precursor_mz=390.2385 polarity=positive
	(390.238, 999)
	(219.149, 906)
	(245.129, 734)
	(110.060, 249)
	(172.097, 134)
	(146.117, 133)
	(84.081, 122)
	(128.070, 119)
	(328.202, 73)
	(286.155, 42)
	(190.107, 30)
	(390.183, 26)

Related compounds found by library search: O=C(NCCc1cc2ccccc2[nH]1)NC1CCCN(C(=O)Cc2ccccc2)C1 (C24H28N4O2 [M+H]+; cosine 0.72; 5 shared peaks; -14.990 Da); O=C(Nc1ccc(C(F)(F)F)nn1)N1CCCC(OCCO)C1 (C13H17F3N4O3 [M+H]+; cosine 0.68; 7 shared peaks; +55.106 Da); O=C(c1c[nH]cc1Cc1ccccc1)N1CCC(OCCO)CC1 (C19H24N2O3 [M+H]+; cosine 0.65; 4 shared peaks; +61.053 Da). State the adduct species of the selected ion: [M+H]+. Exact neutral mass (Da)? 389.2315. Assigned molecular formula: C21H31N3O4. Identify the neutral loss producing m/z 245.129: C7H15NO2. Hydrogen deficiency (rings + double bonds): 8. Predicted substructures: amide; alcohol; urea; benzene ring; piperidine. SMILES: O=C(Nc1ccc(C(=O)N2CCCCCC2)cc1)N1CCC(OCCO)CC1. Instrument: Orbitrap ID-X. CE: 20% (normalized).
